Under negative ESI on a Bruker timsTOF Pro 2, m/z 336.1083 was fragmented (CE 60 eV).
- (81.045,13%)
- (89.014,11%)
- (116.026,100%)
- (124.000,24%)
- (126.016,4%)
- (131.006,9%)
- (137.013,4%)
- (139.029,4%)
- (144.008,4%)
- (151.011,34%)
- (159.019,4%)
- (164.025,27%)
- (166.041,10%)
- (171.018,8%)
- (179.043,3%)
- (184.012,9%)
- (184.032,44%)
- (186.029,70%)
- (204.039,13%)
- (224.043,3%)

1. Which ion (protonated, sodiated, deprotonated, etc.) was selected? [M-H]-
2. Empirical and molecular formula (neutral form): C15H14F3N5O
3. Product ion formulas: 186.029 C7H3F3N3-; 151.011 C7HF2N2-; 116.026 C6H2N3-; 89.014 C5HN2-; 81.045 C4H5N2-
4. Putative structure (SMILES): Cn1cc(C2OCCC2Nc2nc(C(F)(F)F)ccc2C#N)cn1
